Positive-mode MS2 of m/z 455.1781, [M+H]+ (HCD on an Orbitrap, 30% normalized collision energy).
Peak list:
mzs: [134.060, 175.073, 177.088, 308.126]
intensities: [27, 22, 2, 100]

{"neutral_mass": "454.1713", "precursor_ion": "C20H23N8O5+", "fragments": "308.126 C15H14N7O+, 175.073 C7H7N6+, 134.060 C8H8NO+", "formula": "C20H22N8O5", "rdbe": "14", "class": "Organic acids and derivatives > Carboxylic acids and derivatives > Amino acids, peptides, and analogues", "groups": "carboxylic acid; amide; aniline nitrogen; benzene ring; pyrimidine", "smiles": "CN(Cc1cnc2nc(N)nc(N)c2n1)c1ccc(C(=O)NC(CCC(=O)O)C(=O)O)cc1", "name": "methotrexate"}
